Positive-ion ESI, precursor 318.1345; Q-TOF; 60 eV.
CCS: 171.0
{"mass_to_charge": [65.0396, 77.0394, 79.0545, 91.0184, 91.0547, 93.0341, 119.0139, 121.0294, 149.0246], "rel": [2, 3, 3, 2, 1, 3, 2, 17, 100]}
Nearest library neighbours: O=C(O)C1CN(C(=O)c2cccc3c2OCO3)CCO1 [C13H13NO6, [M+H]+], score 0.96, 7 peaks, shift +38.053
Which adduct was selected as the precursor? [M+H]+
Which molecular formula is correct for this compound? C17H19NO5
Give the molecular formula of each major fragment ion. 149.0246 C8H5O3+; 121.0294 C7H5O2+; 93.0341 C6H5O+; 77.0394 C6H5+
Report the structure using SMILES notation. C1(C(=O)O)CCN(C(=O)c2cccc3c2OCO3)C2CCCC12
